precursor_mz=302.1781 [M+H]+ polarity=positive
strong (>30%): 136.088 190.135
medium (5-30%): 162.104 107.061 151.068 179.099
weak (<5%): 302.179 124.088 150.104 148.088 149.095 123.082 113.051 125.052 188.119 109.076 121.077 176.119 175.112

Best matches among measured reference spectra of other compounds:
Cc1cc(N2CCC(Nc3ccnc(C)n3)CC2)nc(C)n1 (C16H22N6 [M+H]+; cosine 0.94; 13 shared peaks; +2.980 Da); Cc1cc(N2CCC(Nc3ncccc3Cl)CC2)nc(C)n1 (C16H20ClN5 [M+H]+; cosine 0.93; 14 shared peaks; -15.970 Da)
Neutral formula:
C16H20FN5
What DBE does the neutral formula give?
9
Connectivity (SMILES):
Cc1cc(N2CCC(Nc3ncccc3F)CC2)nc(C)n1
Instrument:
Bruker timsTOF Pro 2
Energy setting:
40 eV
Collision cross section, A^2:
177.8
